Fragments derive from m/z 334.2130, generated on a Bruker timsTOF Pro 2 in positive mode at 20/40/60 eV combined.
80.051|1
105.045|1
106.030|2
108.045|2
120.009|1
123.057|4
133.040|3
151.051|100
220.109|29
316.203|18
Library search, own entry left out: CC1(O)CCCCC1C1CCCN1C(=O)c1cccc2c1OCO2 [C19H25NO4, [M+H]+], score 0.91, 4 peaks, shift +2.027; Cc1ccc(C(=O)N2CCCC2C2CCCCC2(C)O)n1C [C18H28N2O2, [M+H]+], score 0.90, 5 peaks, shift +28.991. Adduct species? [M+H]+. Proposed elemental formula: C18H27N3O3. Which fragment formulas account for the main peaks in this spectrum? 316.203 C18H26N3O2+, 220.109 C11H14N3O2+, 151.051 C7H7N2O2+, 133.040 C7H5N2O+, 123.057 C6H7N2O+. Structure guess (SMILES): Cn1cc(C(N)=O)cc1C(=O)N1CCCC1C1CCCCC1(C)O.
